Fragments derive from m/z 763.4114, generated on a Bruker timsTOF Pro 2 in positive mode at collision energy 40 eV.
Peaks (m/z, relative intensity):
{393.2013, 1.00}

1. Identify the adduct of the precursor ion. [2M+Na]+
2. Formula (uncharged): C19H26N6O2
3. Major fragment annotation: 393.2013 C19H26N6NaO2+
